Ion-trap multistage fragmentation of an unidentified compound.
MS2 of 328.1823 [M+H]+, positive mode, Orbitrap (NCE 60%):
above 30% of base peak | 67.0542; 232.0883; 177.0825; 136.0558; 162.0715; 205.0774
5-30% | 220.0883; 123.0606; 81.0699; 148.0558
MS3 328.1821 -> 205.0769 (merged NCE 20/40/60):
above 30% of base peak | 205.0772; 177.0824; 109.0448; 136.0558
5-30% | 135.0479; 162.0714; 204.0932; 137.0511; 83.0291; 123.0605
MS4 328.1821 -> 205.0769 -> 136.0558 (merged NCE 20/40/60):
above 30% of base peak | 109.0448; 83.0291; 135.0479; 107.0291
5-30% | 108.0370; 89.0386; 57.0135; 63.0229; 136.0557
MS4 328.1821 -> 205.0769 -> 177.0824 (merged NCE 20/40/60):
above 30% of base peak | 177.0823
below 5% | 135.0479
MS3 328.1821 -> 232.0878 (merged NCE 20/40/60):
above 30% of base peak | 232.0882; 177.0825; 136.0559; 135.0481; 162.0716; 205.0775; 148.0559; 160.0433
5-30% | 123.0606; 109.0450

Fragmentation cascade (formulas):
C19H23FN3O+ -(C8H13N)-> C11H10FN2O+ -(CO)-> C10H10FN2+
C19H23FN3O+ -(C7H12)-> C12H11FN3O+
Neutral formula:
C19H22FN3O
Q: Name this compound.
3-{[2-(cyclohex-1-en-1-yl)ethyl]amino}-1-(3-fluoro-4-methylphenyl)-1,2-dihydropyrazin-2-one
Inferred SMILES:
Cc1ccc(-n2ccnc(NCCC3=CCCCC3)c2=O)cc1F
